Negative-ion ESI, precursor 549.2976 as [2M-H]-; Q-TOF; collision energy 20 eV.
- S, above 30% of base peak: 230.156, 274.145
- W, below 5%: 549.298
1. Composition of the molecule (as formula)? C16H21NO3
2. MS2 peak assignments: 274.145 C16H20NO3-, 230.156 C15H20NO-
3. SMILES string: c1ccc(CC(=O)O)cc1C(=O)NC1(CC(C)C)CC1
